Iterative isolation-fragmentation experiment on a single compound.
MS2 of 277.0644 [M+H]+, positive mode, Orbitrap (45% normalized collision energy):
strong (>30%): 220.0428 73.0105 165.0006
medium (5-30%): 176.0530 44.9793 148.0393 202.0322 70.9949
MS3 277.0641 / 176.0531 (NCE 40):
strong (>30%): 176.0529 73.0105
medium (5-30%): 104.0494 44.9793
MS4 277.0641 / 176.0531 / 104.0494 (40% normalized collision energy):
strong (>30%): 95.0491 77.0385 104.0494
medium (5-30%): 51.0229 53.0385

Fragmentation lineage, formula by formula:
C13H13N2O3S+, minus C3H3NO3 gives C10H10NS+
Q: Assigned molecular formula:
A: C13H12N2O3S
Q: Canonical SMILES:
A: c1(-c2nc(C)c(C(=O)NC)s2)cccc(C(=O)O)c1
